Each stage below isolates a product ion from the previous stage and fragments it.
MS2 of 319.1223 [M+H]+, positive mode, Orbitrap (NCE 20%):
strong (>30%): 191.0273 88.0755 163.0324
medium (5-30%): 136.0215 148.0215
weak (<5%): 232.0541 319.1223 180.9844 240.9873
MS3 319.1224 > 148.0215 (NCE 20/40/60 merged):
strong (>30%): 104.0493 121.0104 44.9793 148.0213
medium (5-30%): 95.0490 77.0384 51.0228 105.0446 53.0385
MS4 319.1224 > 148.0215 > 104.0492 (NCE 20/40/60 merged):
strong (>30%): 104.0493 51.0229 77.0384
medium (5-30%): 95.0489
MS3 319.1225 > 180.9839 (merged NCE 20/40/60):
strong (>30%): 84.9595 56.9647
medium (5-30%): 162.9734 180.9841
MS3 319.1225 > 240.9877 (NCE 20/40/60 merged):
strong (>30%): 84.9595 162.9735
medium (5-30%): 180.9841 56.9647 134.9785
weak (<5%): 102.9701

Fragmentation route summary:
C15H19N4O2S+ -(C7H13N3O2)-> C8H6NS+ -(CS)-> C7H6N+
From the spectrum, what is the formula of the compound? C15H18N4O2S
2D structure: Cc1nc(C#N)c(NCC(c2cccs2)N2CCOCC2)o1
